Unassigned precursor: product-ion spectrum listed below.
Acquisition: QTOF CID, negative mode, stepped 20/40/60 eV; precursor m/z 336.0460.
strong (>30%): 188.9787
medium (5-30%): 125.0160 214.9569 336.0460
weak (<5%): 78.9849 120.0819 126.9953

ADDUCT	[M-H]-
NEUTRAL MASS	337.0539
PRECURSOR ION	C16H15ClNO3S-
FRAGMENTS	214.9569 C8H4ClO3S-, 188.9787 C7H6ClO2S-, 78.9849 CH3O2S-
FORMULA	C16H16ClNO3S
RDBE	9
GROUPS	amide, benzene ring, aryl chloride
SMILES	CCc1ccc(NC(=O)CS(=O)(=O)c2ccc(Cl)cc2)cc1
